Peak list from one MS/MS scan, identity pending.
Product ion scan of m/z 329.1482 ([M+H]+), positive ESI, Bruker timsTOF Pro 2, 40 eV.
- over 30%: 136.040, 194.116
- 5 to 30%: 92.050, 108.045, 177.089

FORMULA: C16H19F3N2O2
SMILES: Cc1cncc(C(=O)N2C3CCC2CC(CC(F)(F)F)C3)c1O
